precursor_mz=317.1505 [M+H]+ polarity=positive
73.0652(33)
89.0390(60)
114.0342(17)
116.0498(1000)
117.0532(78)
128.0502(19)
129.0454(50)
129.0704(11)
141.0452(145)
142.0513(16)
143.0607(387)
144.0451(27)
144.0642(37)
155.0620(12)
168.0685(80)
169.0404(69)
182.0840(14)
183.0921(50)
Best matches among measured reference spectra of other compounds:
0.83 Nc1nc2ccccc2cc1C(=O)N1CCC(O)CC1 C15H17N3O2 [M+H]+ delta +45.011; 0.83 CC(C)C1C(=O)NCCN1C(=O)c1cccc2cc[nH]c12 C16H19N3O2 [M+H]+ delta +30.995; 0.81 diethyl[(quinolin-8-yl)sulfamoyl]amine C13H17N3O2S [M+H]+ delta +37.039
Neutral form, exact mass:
316.1423
Formula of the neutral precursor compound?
C17H20N2O4
Write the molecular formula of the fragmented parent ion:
C17H21N2O4+
Top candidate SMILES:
CCOC(=O)c1cc(NC(=O)C(CC)OC)c2ccccc2n1
Which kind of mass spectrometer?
Bruker timsTOF Pro 2
Collision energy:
60 eV
CCS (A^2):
175.3
